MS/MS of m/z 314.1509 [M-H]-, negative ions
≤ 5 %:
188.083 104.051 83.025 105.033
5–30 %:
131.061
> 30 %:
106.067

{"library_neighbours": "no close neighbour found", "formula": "C17H21N3O3", "precursor_ion": "C17H20N3O3-", "fragments": "188.083 C10H10N3O-; 131.061 C8H7N2-; 106.067 C7H8N-; 104.051 C7H6N-", "smiles": "O=C(Cc1noc(CC2(O)CCCC2)n1)Nc1ccc(C)cc1", "instrument": "Bruker timsTOF Pro 2", "collision_energy": "60 eV", "ccs": "179.6"}
